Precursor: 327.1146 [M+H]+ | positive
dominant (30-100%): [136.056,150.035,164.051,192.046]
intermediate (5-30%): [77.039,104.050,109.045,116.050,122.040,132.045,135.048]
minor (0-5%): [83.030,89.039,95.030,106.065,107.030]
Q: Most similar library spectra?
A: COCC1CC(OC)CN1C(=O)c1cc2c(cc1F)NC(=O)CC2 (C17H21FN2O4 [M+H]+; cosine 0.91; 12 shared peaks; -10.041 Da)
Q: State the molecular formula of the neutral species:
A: C18H15FN2O3
Q: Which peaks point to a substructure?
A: 109.045 = fluorobenzyl
Q: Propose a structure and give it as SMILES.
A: O=C1CCc2cc(C(=O)Nc3ccc4c(c3)COC4)c(F)cc2N1
Q: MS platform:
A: Bruker timsTOF Pro 2
Q: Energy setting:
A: 60 eV
Q: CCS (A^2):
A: 180.7
